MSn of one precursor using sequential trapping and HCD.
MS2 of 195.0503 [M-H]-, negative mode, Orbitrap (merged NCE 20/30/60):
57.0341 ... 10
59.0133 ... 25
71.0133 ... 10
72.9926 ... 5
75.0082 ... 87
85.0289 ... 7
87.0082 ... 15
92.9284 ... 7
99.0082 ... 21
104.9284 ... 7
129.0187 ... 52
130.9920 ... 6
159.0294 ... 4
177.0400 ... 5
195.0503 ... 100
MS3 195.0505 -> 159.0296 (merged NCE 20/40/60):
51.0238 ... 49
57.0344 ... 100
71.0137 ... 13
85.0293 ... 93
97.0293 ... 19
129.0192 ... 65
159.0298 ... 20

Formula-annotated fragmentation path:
C6H11O7- -(H4O2)-> C6H7O5-
- Identify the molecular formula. C6H12O7
- Assigned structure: OC(C(=O)O)C(O)C(O)C(O)CO
- Chemical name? gluconic acid
- Where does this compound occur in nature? Escherichia coli, Arabidopsis thaliana and others
